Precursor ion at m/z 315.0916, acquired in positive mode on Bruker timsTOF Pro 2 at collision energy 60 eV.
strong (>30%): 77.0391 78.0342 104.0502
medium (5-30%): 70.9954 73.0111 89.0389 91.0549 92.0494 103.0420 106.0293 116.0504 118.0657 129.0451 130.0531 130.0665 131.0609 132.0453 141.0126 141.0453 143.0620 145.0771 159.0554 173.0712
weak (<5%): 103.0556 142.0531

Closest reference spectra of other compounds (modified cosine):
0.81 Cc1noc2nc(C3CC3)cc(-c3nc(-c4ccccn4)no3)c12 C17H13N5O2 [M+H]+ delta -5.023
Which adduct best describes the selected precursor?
[M+H]+
Formula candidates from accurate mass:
C15H14N4O2S (+1.8 ppm), C11H19FO7S (+2.5 ppm), C12H12F2N4O4 (+5.3 ppm), C11H16F2O8 (+9.6 ppm), C13H24Cl2O2S (-9.8 ppm); 66 CHNOPSFCl formulas within 10 ppm
What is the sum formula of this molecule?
C15H14N4O2S
Any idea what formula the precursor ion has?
C15H15N4O2S+
Annotate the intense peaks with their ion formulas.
173.0712 C10H9N2O+, 159.0554 C9H7N2O+, 145.0771 C9H9N2+, 143.0620 C9H7N2+, 141.0126 C5H5N2OS+, 131.0609 C8H7N2+, 130.0531 C8H6N2+, 129.0451 C8H5N2+
Contained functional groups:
amide; pyridine; thiazole
Annotation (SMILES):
Cc1cnc(NC(=O)c2cc(C3CC3)nc3onc(C)c23)s1
